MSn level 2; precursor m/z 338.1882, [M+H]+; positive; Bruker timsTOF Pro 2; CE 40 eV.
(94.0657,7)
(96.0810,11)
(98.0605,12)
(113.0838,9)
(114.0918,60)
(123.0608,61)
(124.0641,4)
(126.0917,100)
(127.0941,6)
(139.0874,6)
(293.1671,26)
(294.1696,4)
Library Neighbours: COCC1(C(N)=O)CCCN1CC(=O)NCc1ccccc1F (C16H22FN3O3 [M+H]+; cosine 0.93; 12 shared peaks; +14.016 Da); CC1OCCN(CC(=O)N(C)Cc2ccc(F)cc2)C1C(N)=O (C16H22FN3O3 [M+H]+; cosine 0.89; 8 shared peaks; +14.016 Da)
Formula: C17H24FN3O3
Smiles: COCC1(C(N)=O)CCCN1CC(=O)NCc1ccc(C)c(F)c1
